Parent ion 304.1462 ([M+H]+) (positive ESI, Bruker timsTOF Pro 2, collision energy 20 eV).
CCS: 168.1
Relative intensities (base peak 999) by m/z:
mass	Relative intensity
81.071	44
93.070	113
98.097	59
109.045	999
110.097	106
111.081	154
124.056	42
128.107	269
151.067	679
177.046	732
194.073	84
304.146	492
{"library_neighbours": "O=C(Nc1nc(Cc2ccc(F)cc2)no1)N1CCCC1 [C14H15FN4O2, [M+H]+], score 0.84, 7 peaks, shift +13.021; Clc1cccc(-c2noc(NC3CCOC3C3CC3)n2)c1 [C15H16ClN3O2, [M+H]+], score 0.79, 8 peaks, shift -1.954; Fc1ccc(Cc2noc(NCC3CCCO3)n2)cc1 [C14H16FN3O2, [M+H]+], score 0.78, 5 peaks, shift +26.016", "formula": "C16H18FN3O2", "fragments": "177.046 C9H6FN2O+; 151.067 C8H8FN2+; 109.045 C7H6F+", "diagnostic_ions": "109.045 = fluorobenzyl", "groups": "benzene ring, aryl fluoride", "smiles": "Fc1ccc(Cc2noc(NC3CCOC3C3CC3)n2)cc1"}
